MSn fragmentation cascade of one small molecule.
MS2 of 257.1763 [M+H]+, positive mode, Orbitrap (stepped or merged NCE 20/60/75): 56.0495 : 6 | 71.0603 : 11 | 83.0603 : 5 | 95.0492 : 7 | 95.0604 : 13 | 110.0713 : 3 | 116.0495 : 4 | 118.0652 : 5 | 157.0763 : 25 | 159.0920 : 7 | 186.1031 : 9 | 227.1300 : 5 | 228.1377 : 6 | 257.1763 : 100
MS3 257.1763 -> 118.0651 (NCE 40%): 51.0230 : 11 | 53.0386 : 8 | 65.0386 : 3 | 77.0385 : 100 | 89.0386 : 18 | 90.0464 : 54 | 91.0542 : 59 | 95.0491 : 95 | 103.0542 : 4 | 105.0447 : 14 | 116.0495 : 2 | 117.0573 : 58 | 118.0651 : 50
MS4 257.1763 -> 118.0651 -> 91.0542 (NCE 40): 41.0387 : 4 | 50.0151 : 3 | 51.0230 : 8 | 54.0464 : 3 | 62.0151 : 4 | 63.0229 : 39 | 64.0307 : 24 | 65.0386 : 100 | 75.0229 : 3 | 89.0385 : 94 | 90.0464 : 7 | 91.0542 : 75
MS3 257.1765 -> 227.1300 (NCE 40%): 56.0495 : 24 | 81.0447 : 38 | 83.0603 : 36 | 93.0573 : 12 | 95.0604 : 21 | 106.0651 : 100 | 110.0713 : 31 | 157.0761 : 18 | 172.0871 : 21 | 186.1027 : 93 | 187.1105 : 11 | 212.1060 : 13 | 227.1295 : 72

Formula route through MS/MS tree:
C15H21N4+ -(C7H13N3)-> C8H8N+ -(CHN)-> C7H7+
C15H21N4+ -(C2H6)-> C13H15N4+
{"formula": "C15H20N4", "smiles": "C(C)N(c1ccccc1)c1cc(=NC)n(C)c(C)n1"}
